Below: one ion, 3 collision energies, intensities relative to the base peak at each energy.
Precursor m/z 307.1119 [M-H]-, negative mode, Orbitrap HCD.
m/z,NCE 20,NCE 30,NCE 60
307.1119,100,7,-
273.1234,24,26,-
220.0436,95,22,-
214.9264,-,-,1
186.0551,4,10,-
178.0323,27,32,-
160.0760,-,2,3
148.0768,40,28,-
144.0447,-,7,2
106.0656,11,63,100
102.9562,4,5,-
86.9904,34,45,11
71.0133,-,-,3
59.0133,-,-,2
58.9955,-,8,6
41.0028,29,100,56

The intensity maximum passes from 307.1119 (C15H19N2O3S-) at low energy to 106.0656 (C7H8N-) at high energy.
fragments	220.0436 C11H10NO2S-; 178.0323 C9H8NOS-; 148.0768 C9H10NO-; 106.0656 C7H8N-; 86.9904 C3H3OS-; 41.0028 C2HO-
formula	C15H20N2O3S
smiles	C1CN(C(=O)CSCC(=O)Nc2ccc(C)cc2)CCO1
